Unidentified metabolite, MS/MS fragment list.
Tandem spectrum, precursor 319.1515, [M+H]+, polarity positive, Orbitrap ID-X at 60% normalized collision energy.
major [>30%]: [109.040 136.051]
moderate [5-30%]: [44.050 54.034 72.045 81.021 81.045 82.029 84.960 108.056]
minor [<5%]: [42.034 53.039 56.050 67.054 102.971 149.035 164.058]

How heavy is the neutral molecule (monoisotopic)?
318.1440
Ion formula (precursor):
C14H19N6O3+
Propose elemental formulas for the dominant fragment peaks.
82.029 C4H4NO+, 72.045 C3H6NO+, 44.050 C2H6N+
Neutral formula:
C14H18N6O3
Structure, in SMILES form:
Cn1ncc2c(=O)n(CC(=O)N3CCOCC3C3CC3)nnc21
